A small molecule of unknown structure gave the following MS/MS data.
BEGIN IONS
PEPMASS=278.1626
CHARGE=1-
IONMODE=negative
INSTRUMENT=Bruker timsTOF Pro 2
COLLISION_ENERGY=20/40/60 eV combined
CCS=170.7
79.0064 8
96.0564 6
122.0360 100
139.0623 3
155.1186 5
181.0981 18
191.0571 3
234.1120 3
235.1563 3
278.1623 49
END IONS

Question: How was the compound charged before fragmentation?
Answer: [M-H]-
Question: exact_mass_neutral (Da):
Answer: 279.1695
Question: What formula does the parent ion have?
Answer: C13H20N5O2-
Question: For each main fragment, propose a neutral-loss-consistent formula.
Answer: 234.1120 C11H14N4O2-; 181.0981 C9H13N2O2-; 155.1186 C8H15N2O-; 122.0360 C5H4N3O-; 96.0564 C4H6N3-; 79.0064 C4HNO-
Question: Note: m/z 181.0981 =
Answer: C9H13N2O2-
Question: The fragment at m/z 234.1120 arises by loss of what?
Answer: C2H6N
Question: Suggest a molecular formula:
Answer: C13H21N5O2
Question: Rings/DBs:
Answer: 6
Question: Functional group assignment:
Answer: amide; lactam; piperazine
Question: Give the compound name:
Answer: 4-[2-(1-methyl-1H-1,2,3-triazol-5-yl)acetyl]-3-(2-methylpropyl)piperazin-2-one
Question: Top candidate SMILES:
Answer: C(C(=O)N1CCNC(=O)C1CC(C)C)c1cnnn1C
